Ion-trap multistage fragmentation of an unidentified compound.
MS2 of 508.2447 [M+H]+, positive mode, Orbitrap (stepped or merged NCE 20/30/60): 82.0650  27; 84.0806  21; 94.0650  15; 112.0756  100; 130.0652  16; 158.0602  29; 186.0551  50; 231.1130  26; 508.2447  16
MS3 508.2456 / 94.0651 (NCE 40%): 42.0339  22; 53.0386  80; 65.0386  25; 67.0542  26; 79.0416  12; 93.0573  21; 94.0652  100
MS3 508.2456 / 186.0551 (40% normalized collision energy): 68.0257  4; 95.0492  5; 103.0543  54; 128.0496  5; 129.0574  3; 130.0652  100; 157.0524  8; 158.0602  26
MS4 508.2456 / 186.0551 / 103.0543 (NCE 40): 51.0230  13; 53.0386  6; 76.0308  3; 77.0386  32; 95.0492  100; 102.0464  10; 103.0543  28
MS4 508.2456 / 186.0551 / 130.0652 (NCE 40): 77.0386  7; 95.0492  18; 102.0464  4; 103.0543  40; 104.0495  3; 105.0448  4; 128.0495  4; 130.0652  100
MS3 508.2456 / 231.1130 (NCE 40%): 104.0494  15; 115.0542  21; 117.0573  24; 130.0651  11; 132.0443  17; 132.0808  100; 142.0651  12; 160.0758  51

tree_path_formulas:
C29H30N7O2+, minus C23H22N6O2 gives C6H8N+
C29H30N7O2+, minus C18H22N6 gives C11H8NO2+, minus C2O2 gives C9H8N+
C29H30N7O2+, minus C16H15N5 gives C13H15N2O2+
{"formula": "C29H29N7O2", "smiles": "c1cc(NC(=O)C=CCN(C)C)cc(C(=O)Nc2ccc(Nc3nccc(-c4cccnc4)n3)c(C)c2)c1", "name": "JNK-IN-8"}
